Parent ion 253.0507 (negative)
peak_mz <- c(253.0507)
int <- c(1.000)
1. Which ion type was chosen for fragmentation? [M-H]-
2. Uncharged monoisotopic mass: 254.0579
3. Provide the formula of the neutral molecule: C15H10O4
4. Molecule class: Phenylpropanoids and polyketides > Flavonoids
5. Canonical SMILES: O=c1cc(-c2ccc(O)c(O)c2)oc2ccccc12
6. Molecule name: 3',4'-Dihydroxyflavone
7. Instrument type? Orbitrap ID-X
8. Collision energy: 20% (normalized)
